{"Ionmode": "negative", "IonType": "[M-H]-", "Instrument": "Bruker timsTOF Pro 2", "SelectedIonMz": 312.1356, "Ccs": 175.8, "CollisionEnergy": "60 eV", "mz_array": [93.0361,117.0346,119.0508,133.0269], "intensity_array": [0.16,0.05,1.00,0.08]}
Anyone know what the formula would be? C17H19N3O3. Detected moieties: amide, benzene ring, pyrazole. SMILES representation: Cn1cc(C2OCCC2NC(=O)C2COc3ccccc32)cn1.
